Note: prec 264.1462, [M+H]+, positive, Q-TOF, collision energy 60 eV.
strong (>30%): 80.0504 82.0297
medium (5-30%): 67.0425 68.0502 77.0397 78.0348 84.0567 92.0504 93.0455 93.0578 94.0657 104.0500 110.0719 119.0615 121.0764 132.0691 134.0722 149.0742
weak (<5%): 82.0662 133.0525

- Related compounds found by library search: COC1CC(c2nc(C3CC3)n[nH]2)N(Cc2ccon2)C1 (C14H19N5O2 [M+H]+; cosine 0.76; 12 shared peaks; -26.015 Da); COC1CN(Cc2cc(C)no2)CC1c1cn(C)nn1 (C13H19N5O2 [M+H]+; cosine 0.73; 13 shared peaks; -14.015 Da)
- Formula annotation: C12H17N5O2
- Which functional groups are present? methoxy, tertiary amine, pyrrolidine
- Elucidated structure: COC1CC(c2nc(C)n[nH]2)N(Cc2ccno2)C1
